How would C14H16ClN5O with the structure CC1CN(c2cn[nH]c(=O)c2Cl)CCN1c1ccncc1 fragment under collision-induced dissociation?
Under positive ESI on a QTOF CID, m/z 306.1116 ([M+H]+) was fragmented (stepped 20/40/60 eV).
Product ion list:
big peaks: m/z 306.1123
mid-size peaks: m/z 79.0417; 93.0572; 94.0527; 94.0647; 107.0608; 121.0767
